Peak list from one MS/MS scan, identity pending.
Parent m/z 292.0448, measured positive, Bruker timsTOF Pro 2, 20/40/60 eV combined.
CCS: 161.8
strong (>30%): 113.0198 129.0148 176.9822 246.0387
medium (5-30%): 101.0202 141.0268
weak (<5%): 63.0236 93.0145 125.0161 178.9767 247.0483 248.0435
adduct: [M+H]+
formula: C11H11F2NO4S
smiles: O=C(O)C1CCCN1S(=O)(=O)c1c(F)cccc1F
name: (2R)-1-(2,6-difluorobenzenesulfonyl)pyrrolidine-2-carboxylic acid
